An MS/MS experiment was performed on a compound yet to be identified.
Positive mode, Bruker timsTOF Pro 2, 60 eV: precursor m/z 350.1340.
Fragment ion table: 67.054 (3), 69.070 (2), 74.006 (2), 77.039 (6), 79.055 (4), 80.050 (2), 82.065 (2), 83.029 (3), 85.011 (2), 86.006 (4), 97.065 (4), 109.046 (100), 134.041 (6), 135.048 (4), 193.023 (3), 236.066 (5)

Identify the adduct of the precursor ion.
[M+H]+
Predicted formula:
C17H20FN3O2S
Structure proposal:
Fc1ccc(Cc2nnc(N3CCOC4(CCOCC4)C3)s2)cc1
